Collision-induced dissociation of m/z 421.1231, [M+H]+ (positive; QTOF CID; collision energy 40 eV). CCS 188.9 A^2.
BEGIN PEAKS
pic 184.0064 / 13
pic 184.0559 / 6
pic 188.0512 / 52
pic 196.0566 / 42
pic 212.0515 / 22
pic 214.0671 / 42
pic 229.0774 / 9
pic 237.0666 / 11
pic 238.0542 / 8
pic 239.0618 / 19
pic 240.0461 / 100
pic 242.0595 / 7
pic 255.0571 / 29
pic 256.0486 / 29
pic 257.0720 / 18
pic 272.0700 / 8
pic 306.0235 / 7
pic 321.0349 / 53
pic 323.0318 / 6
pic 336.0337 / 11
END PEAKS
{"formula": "C20H21FN2O5S", "fragments": "336.0337 C15H11FNO5S+; 321.0349 C14H10FN2O4S+; 306.0235 C14H9FNO4S+; 240.0461 C14H7FNO2+; 214.0671 C13H9FNO+; 212.0515 C13H7FNO+; 196.0566 C13H7FN+; 184.0064 C7H6NO3S+", "smiles": "COC(=O)c1ccc(F)c(NC(=O)c2cccc(S(=O)(=O)NC3CCCC3)c2)c1", "name": "methyl 3-[3-(cyclopentylsulfamoyl)benzamido]-4-fluorobenzoate"}
